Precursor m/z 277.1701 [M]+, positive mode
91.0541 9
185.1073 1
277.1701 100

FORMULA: C19H21N2+
FRAGMENTS: 91.0541 C7H7+
CLASS: Azoles
SMILES: Cc1c(C)[n+](Cc2ccccc2)cn1Cc1ccccc1
INSTRUMENT: Orbitrap ID-X
COLLISION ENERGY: 20% (normalized)
